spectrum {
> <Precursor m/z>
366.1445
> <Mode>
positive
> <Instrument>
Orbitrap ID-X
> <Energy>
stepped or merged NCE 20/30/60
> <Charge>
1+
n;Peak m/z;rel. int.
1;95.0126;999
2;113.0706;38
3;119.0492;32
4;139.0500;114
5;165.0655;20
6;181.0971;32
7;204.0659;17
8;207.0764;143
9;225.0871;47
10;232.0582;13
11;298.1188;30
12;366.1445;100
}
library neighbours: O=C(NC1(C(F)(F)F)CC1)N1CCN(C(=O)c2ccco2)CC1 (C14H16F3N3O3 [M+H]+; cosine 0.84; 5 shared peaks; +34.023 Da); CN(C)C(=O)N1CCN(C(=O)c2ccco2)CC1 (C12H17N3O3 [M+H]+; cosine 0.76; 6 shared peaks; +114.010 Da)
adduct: [M+H]+
candidate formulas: C20H19N3O4 (-0.9 ppm), C13H24F4NO4P (-1.9 ppm), C13H21F6N3S (+3.2 ppm); 40 CHNOPSFCl formulas within 5 ppm
formula: C20H19N3O4
fragments: 207.0764 C10H11N2O3+, 181.0971 C9H13N2O2+, 139.0500 C6H7N2O2+, 113.0706 C5H9N2O+, 95.0126 C5H3O2+
smiles: Cc1ccc(-c2cc(C(=O)N3CCN(C(=O)c4ccco4)CC3)no2)cc1
